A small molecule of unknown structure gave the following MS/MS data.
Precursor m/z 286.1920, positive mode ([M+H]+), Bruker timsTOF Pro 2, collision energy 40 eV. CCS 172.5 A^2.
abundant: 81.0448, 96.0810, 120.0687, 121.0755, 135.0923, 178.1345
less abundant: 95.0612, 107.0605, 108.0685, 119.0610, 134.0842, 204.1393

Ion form [M+H]+; neutral M computed as 286.1920 - 1.0073 = 285.1847.
Taking C17H23N3O from the 11 candidates at 10 ppm (+2.1 ppm error, RDBE 8).
Annotated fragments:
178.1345 C10H16N3+, loss of C7H8O
135.0923 C8H11N2+, loss of C9H13NO
134.0842 C8H10N2+, loss of C9H14NO
120.0687 C7H8N2+, loss of C10H16NO
119.0610 C7H7N2+, loss of C10H17NO
108.0685 C6H8N2+, loss of C11H16NO
107.0605 C6H7N2+, loss of C11H17NO
96.0810 C6H10N+, loss of C11H14N2O
81.0448 C4H5N2+, loss of C13H19NO
Substructure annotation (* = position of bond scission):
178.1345 *CCN1CCCC(c2ccn[nH]2)C1
135.0923 *CCCC(C*)c1ccn[nH]1
134.0842 *CCCC(C*)c1ccn[nH]1
96.0810 *CN1CCCC(*)C1
Conclusion: 1-[2-(3-methylphenoxy)ethyl]-3-(1H-pyrazol-5-yl)piperidine, C17H23N3O, c1cc(C2CCCN(CCOc3cccc(C)c3)C2)[nH]n1.
